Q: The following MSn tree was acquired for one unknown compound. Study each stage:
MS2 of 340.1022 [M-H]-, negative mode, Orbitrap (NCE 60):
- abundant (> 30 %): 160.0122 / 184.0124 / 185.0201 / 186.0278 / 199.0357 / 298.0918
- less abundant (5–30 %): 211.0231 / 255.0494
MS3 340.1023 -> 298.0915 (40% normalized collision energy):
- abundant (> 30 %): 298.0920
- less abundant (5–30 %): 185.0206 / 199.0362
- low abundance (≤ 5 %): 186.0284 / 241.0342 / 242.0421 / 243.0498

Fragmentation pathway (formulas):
C14H13F3N5O2- -(C2H2O)-> C12H11F3N5O-
So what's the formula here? C14H14F3N5O2. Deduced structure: CC(=O)N1CCN(C(=O)c2cncc3[nH]c(C(F)(F)F)nc23)CC1.
